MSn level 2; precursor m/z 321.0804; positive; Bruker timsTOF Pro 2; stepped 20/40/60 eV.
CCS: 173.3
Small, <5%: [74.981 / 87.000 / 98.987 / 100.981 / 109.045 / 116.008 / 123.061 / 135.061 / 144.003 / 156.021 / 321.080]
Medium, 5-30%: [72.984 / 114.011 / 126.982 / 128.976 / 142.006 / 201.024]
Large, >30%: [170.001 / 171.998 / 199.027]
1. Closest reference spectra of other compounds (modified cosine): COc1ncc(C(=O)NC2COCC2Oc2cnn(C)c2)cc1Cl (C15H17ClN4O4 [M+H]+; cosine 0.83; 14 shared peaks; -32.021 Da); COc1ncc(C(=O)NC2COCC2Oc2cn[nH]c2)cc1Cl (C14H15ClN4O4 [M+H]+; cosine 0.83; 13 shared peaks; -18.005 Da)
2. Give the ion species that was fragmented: [M+H]+
3. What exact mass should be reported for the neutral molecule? 320.0728
4. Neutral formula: C16H14ClFN2O2
5. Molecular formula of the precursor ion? C16H15ClFN2O2+
6. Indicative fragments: 109.045 = fluorobenzyl
7. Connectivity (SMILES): COc1ncc(C(=O)N2CCC2c2cccc(F)c2)cc1Cl
